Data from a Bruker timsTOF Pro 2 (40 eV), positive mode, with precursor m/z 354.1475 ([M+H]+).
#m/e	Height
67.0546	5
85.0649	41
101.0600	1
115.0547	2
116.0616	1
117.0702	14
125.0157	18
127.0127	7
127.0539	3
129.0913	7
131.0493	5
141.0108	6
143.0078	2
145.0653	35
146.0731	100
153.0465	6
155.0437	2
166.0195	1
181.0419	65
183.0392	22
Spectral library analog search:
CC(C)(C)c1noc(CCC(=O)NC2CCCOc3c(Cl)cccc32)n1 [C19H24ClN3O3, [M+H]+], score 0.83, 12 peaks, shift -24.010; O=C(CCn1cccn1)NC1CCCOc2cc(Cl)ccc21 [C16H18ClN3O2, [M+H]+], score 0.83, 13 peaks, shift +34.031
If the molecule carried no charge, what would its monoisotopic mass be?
353.1394
Formula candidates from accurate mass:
C14H25F2N3OS2 (-1.4 ppm), C18H24ClNO4 (+2.4 ppm), C15H26F2NO2PS (+3.5 ppm); 66 CHNOPSFCl formulas within 10 ppm
Identify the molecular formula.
C18H24ClNO4
Diagnostic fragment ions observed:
125.0157 = chlorobenzyl
Q: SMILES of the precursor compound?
CC(OCC1CCCO1)C(=O)NC1CCCOc2c(Cl)cccc21
Molecule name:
N-(9-chloro-2,3,4,5-tetrahydro-1-benzoxepin-5-yl)-2-[(oxolan-2-yl)methoxy]propanamide
